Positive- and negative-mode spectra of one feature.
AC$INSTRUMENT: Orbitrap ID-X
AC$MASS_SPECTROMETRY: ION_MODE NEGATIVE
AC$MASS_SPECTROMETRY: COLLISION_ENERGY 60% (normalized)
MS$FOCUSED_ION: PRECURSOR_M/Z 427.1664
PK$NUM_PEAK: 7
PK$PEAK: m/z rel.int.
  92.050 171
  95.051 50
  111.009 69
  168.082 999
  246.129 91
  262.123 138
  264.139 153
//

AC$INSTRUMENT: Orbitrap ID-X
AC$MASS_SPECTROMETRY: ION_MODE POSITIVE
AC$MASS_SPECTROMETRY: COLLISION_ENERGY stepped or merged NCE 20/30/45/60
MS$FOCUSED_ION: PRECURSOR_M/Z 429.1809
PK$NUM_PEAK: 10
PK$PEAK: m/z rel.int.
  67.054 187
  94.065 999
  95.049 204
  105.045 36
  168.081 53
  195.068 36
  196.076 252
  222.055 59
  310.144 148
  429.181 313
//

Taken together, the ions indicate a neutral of 428.1737 from 427.1664 as [M-H]-, 428.1736 from 429.1809 as [M+H]+.
Formula	C26H24N2O4
Fragments	from the [M-H]- precursor, 264.139 C18H18NO-, 262.123 C18H16NO-, 246.129 C18H16N-, 168.082 C12H10N-, 92.050 C6H6N-
Smiles	O=C(Nc1ccccc1)Nc1ccc(-c2ccc(C(=O)C3CCCC3C(=O)O)cc2)cc1
